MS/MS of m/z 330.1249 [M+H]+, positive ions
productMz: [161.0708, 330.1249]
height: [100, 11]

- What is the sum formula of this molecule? C17H16FN3O3
- Resolved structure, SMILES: Cn1nc(CNC(=O)COc2ccccc2F)cc1-c1ccco1
- Instrument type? Orbitrap ID-X
- Collision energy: 20% (normalized)
